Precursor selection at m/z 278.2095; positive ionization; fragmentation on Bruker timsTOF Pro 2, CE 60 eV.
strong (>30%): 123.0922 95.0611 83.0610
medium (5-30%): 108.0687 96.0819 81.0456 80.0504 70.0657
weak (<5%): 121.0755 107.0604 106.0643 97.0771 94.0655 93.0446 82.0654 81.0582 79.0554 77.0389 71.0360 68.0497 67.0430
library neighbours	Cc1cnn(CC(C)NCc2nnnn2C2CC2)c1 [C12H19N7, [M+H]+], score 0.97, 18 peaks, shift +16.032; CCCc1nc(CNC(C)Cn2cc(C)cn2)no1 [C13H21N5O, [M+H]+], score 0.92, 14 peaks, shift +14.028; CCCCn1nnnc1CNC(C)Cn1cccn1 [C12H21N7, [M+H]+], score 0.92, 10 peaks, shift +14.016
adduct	[M+H]+
formula	C13H23N7
precursor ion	C13H24N7+
fragments	123.0922 C7H11N2+; 95.0611 C5H7N2+; 83.0610 C4H7N2+; 80.0504 C5H6N+; 70.0657 C4H8N+
smiles	CCCCn1nnnc1CNC(C)Cn1cc(C)cn1
